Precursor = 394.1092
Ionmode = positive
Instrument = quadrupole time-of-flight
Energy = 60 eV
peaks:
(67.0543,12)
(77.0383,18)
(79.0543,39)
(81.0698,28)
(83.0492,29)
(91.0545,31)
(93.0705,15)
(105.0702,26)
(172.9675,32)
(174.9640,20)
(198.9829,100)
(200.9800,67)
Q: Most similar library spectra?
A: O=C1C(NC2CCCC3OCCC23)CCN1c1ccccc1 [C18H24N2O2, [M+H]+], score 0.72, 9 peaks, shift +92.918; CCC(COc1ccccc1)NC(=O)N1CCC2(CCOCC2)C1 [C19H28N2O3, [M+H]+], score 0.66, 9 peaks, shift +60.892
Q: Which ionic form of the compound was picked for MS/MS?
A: [M+H]+
Q: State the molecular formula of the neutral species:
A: C19H21Cl2N3O2
Q: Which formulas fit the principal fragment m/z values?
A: 198.9829 C8H5Cl2N2+, 91.0545 C7H7+, 83.0492 C5H7O+, 81.0698 C6H9+, 79.0543 C6H7+
Q: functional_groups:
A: amide, pyridine, imidazole, aryl chloride
Q: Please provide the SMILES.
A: O=C(Cc1cn2cc(Cl)cc(Cl)c2n1)NC1C2CCOC2C12CCCC2
